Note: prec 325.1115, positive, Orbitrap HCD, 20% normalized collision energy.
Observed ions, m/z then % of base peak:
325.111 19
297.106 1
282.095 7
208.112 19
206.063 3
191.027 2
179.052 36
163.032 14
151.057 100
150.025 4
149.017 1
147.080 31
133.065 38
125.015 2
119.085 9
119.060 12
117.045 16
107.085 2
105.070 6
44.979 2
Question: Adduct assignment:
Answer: [M+H]+
Question: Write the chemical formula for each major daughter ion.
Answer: 179.052 C10H11OS+, 151.057 C9H11S+, 147.080 C10H11O+, 133.065 C9H9O+, 119.085 C9H11+, 105.070 C8H9+
Question: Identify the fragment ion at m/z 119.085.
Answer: C9H11+
Question: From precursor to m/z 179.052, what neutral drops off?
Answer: C7H6N4
Question: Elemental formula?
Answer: C17H16N4OS
Question: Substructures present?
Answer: ketone; thioether; benzene ring
Question: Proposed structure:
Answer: Cc1ccc(C)c(C(=O)CSc2nnnn2-c2ccccc2)c1
